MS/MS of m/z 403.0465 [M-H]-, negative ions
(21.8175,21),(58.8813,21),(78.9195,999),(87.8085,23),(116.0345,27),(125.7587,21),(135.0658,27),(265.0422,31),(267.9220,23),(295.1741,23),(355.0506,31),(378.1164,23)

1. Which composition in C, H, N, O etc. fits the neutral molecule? C19H18BrFN2O2
2. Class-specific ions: 78.9195 = bromide
3. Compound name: N-(4-bromophenyl)-1-(4-fluorobenzoyl)piperidine-4-carboxamide
4. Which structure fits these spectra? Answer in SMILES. O=C(Nc1ccc(Br)cc1)C1CCN(C(=O)c2ccc(F)cc2)CC1
5. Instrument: Bruker timsTOF Pro 2
6. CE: 60 eV
7. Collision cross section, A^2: 215.4
